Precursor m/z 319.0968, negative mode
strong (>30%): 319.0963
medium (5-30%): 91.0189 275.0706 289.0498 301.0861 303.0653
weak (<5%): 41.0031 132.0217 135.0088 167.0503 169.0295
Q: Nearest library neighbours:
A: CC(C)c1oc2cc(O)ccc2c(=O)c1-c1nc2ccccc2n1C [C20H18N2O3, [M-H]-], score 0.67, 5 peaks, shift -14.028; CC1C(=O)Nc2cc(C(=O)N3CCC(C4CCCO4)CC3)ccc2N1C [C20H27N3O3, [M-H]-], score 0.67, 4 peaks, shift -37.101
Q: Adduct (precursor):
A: [M-H]-
Q: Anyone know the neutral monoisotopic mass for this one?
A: 320.1049
Q: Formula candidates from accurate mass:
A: C12H20N2O6S (-0.4 ppm), C15H25ClOS2 (+1.7 ppm), C12H21Cl2F3N2 (+2.1 ppm), C20H16O4 (-2.4 ppm), C13H21O7P (+5.0 ppm); 34 CHNOPSFCl formulas within 5 ppm
Q: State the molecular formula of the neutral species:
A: C20H16O4
Q: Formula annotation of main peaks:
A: 303.0653 C19H11O4-; 301.0861 C20H13O3-; 289.0498 C18H9O4-; 275.0706 C18H11O3-; 91.0189 C6H3O-
Q: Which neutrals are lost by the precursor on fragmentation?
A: H2O (water) to 301.0861
Q: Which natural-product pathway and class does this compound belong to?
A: Shikimates and Phenylpropanoids; Isoflavonoids; Isoflavones
Q: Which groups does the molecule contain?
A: phenol; benzene ring
Q: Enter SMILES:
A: CC1(C)C=Cc2cc(-c3coc4cc(O)ccc4c3=O)ccc2O1
Q: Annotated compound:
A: Corylin
Q: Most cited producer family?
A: Fabaceae
Q: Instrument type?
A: Orbitrap ID-X, MSn scans merged into one pseudo-MS2
Q: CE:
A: merged NCE 20/40/60
